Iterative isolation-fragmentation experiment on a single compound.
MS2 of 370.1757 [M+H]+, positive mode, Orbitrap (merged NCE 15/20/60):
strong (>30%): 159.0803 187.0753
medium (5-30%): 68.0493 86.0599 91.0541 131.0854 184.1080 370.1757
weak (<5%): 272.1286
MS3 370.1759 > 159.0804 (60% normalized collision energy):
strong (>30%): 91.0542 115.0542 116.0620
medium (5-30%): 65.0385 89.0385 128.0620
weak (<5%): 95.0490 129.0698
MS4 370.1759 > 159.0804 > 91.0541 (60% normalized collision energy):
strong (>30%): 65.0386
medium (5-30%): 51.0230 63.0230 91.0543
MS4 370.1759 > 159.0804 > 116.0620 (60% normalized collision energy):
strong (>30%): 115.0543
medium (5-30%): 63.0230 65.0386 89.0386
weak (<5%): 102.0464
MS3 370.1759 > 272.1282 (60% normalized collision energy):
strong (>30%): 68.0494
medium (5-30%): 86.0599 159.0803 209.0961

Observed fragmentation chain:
C20H24N3O4+ -(C9H13N3O3)-> C11H11O+ -(C2H3O)-> C9H8+
C20H24N3O4+ -(C4H6N2O)-> C16H18NO3+
Q: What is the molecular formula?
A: C20H23N3O4
Q: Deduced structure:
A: CCc1nnc(C2CC(O)CN2C(=O)Cc2coc3cc(C)c(C)cc23)o1
